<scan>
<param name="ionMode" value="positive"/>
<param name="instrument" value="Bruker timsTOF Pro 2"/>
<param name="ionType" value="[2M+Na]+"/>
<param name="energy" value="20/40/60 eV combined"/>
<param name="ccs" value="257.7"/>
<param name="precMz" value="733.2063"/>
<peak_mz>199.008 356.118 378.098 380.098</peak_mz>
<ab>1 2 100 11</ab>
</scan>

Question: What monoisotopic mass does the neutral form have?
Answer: 355.1090
Question: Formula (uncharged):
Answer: C16H21NO6S
Question: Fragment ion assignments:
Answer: 378.098 C16H21NNaO6S+
